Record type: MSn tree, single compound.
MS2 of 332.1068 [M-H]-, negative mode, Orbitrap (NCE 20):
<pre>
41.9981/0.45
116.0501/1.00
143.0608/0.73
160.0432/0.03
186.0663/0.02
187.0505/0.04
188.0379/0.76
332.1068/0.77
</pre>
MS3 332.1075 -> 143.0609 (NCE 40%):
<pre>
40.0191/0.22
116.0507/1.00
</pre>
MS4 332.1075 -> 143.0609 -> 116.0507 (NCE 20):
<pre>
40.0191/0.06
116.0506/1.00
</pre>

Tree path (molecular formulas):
C16H18N3O3S- -(C7H11NO3S)-> C9H7N2- -(CHN)-> C8H6N-
{"formula": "C16H19N3O3S", "smiles": "O=C(NCC1CCCS(=O)(=O)C1)c1ccnn1-c1ccccc1"}
